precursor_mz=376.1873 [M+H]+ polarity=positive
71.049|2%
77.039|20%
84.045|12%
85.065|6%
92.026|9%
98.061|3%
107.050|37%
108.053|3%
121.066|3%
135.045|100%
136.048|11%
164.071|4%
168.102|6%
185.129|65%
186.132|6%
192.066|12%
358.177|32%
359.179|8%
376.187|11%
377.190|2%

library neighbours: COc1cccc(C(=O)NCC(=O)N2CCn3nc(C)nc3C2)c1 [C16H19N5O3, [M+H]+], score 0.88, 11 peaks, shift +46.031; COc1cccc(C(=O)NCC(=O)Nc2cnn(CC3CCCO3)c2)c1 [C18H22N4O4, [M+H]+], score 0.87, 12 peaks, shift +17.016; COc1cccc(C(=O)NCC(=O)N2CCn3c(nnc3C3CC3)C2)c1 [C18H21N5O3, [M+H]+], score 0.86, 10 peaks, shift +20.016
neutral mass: 375.1794
candidate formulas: C18H31FNO2PS (+0.8 ppm), C19H25N3O5 (+1.6 ppm), C16H26F5NO3 (-8.7 ppm); 69 CHNOPSFCl formulas within 10 ppm
formula: C19H25N3O5
fragments: 185.129 C9H17N2O2+; 135.045 C8H7O2+; 107.050 C7H7O+
diagnostic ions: 135.045 = methylenedioxybenzyl or methoxybenzoyl; 77.039 = phenyl
smiles: COc1cccc(C(=O)NCC(=O)NC2CCC(=O)NC2C2CCCO2)c1
name: 2-[(3-methoxyphenyl)formamido]-N-[6-oxo-2-(oxolan-2-yl)piperidin-3-yl]acetamide
instrument: Bruker timsTOF Pro 2
collision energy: stepped 20/40/60 eV
ccs: 193.2
